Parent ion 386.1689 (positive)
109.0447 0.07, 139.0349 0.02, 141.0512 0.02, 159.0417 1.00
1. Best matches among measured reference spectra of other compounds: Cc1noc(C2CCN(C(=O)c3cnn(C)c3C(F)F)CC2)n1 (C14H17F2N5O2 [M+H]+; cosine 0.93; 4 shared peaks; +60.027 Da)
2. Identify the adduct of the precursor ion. [M+H]+
3. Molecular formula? C18H22F3N3O3
4. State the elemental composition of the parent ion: C18H23F3N3O3+
5. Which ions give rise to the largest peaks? 159.0417 C8H6F3+, 109.0447 C7H6F+
6. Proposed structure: CC(NC(=O)C1CC(=O)N(Cc2cccc(C(F)(F)F)c2)C1)C(=O)N(C)C
7. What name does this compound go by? N,N-dimethyl-2-[(5-oxo-1-{[3-(trifluoromethyl)phenyl]methyl}pyrrolidin-3-yl)formamido]propanamide
8. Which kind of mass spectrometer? Bruker timsTOF Pro 2
9. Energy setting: 60 eV
10. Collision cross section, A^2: 178.7
